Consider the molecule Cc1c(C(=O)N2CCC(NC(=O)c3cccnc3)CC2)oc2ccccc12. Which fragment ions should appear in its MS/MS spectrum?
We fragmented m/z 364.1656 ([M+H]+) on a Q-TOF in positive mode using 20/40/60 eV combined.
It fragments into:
strong (>30%): 159.045 [C10H7O2+] 364.166 [C21H22N3O3+]
medium (5-30%): 103.055 [C8H7+] 232.109 [C12H14N3O2+] 242.118 [C15H16NO2+]
weak (<5%): 106.029 [C6H4NO+] 77.039 [C6H5+] 131.050 [C9H7O+] 115.055 [C9H7+]
Collision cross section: 187.3
